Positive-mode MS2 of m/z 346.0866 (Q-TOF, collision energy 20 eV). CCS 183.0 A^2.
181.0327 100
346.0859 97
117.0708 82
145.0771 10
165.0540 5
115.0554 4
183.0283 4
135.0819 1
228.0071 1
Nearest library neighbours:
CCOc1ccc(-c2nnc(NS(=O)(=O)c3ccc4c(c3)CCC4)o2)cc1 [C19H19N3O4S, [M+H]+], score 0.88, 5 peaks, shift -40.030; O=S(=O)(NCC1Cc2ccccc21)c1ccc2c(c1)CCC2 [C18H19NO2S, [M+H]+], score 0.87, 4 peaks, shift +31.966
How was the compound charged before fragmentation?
[M+H]+
Formula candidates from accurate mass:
C12H22F2NO2PS2 (-1.3 ppm), C16H15N3O4S (+2.9 ppm), C11H16ClN7O2S (+5.4 ppm); 94 CHNOPSFCl formulas within 10 ppm
Based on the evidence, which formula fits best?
C16H15N3O4S
Which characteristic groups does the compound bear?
sulfonamide; benzene ring; furan
What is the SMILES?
Cc1occc1-c1nnc(NS(=O)(=O)c2ccc3c(c2)CCC3)o1
